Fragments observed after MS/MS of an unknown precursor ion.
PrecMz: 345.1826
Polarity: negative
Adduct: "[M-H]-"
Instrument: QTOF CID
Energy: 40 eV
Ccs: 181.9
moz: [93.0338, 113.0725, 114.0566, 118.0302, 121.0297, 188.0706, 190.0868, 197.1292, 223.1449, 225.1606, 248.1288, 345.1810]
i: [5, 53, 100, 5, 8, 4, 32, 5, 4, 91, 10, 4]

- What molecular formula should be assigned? C19H26N2O4
- SMILES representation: CCC(NC(=O)C1CCCN1C(=O)c1ccccc1O)C1CCCO1
